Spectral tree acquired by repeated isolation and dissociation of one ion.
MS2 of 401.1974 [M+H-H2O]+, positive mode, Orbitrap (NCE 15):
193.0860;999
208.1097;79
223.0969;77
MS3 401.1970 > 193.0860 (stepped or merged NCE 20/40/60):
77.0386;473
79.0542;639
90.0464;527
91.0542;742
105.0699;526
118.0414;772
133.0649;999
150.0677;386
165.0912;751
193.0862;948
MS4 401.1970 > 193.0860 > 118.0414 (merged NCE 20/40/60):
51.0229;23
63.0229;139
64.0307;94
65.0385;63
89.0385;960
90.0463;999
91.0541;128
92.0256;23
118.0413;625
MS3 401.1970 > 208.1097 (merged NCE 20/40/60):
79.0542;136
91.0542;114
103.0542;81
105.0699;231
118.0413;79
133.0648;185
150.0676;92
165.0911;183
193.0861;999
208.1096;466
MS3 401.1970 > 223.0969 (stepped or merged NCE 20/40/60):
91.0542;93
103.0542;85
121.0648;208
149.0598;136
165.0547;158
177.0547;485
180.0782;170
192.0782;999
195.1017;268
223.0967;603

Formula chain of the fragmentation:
C23H29O6+ -(C12H16O3)-> C11H13O3+ -(C3H7O2)-> C8H6O+
C23H29O6+ -(C11H13O3)-> C12H16O3+
C23H29O6+ -(C11H14O2)-> C12H15O4+
Elemental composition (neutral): C23H30O7
Structure, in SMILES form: C=CCc1cc(OC)c(OC(C)C(O)c2cc(OC)c(OC)c(OC)c2)c(OC)c1
Proposed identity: 2-(4-Allyl-2,6-dimethoxyphenoxy)-1-(3,4,5-trimethoxyphenyl)-1-propanol
Known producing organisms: Rhaphidophora decursiva
